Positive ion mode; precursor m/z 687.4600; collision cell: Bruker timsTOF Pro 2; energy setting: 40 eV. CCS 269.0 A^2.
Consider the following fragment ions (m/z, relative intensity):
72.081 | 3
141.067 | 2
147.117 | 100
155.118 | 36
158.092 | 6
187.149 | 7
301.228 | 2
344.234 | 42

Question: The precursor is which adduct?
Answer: [2M+H]+
Question: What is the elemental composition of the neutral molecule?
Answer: C20H29N3O2
Question: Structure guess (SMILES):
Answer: C(=O)(NCc1ccc(C(C)(C)C)cc1)NCC1CC(=O)N(C2CC2)C1
Question: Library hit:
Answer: 1-[(4-tert-butylphenyl)methyl]-3-[(1-cyclopropyl-5-oxopyrrolidin-3-yl)methyl]urea
